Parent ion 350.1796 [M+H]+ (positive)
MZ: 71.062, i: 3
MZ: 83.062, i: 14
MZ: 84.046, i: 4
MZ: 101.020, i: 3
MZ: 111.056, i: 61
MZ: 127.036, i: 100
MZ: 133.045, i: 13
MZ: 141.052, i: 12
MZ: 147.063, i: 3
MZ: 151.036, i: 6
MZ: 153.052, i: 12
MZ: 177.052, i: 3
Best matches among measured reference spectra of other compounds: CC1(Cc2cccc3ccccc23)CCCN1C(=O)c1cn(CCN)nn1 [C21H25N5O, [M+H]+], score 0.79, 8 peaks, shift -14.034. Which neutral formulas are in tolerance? C15H26F2N3O2P (-2.1 ppm), C17H21F2N5O (+2.6 ppm), C16H26ClF2N3O (-2.6 ppm), C17H29F2NS2 (+3.9 ppm); 35 CHNOPSFCl formulas within 10 ppm. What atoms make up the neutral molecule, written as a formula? C17H21F2N5O. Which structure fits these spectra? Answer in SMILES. CC1(Cc2ccc(F)c(F)c2)CCCN1C(=O)c1cn(CCN)nn1. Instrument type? Bruker timsTOF Pro 2. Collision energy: 60 eV.
